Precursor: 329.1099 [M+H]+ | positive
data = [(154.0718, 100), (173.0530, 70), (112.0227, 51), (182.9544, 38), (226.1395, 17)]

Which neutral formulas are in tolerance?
C13H20N4O2S2 (-0.4 ppm), C12H19ClF6O (-0.7 ppm), C10H18F2N4O4S (+2.9 ppm), C7H17ClF4N6O2 (-3.5 ppm); 72 CHNOPSFCl formulas within 10 ppm
What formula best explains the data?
C13H20N4O2S2
Contained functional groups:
sulfonamide; pyrazole; thiazole
SMILES:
CCn1cc(S(=O)(=O)NC(C)(CC)c2nc(C)cs2)cn1
MS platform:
Bruker timsTOF Pro 2
Which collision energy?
40 eV
CCS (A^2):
249.6
